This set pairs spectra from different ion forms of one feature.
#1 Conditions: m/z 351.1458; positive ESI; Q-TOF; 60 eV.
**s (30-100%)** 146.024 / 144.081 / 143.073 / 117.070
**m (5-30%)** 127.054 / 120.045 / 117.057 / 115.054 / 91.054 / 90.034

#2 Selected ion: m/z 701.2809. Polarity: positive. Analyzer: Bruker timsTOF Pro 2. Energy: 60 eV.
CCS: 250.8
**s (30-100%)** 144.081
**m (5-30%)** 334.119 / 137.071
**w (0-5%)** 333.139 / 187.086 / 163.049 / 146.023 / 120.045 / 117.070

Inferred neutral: 350.1385 from 351.1458 as [M+H]+, 350.1368 from 701.2809 as [2M+H]+
formula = C19H18N4O3
fragments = from the [2M+H]+ precursor, 334.119 C19H16N3O3+; 163.049 C8H7N2O2+; 146.023 C8H4NO2+; 144.081 C10H10N+; 137.071 C7H9N2O+
smiles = NC(=O)c1ccc(NC(=O)C(=O)NCCc2c[nH]c3ccccc23)cc1
